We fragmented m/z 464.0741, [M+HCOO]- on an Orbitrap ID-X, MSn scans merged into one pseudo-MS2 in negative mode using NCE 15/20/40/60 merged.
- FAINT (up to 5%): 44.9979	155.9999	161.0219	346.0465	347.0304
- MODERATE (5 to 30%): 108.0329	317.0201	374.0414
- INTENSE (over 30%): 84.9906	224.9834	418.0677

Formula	C16H16F3N3O5S
Groups	amide, sulfone, alcohol, benzene ring, pyridine, trifluoromethyl
Smiles	CC(O)CNC(=O)c1ncc(S(=O)(=O)c2ccc(OC(F)(F)F)cc2)cc1N
